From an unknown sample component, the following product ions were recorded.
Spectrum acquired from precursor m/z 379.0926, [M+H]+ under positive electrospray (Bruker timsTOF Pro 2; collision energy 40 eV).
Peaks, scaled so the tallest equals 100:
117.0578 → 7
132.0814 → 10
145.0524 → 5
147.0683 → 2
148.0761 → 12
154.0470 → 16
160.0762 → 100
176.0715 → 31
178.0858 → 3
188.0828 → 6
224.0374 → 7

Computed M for [M+H]+: 379.0926 - 1.0073 = 378.0853
Accurate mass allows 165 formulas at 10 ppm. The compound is C18H16F2N2O3S (+0.9 ppm, 11 rings plus double bonds).
Product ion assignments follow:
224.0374 C10H10NO3S+, loss of C8H7F2N
160.0762 C10H10NO+, loss of C8H7F2NO2S
154.0470 C8H6F2N+, loss of C10H11NO3S
148.0761 C9H10NO+, loss of C9H7F2NO2S
117.0578 C8H7N+, loss of C10H10F2NO3S
Q: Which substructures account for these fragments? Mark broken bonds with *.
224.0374 *S(=O)(=O)c1ccc2c(c1)C(C)(C)C(=O)N2
160.0762 *c1ccc2c(c1)C(C)(C)C(=O)N2
154.0470 *N1Cc2cc(F)c(F)cc2C1
Final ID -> CC1(C)C(=O)Nc2ccc(S(=O)(=O)N3Cc4cc(F)c(F)cc4C3)cc21 | C18H16F2N2O3S
